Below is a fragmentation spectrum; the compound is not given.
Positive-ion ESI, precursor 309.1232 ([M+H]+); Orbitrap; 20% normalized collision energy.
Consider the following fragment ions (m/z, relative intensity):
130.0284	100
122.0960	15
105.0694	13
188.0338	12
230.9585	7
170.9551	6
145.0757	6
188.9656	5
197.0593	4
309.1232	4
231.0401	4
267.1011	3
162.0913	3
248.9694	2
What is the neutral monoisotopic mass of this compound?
308.1161
What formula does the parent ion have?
C18H17N2O3+
Fragment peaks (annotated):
130.0284 C8H4NO+; 122.0960 C8H12N+; 105.0694 C8H9+
Single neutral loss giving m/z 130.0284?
C10H13NO2
Determine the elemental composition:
C18H16N2O3
Sum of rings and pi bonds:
12
What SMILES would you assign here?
N#Cc1cccc(C(=O)OCC(=O)NCCc2ccccc2)c1
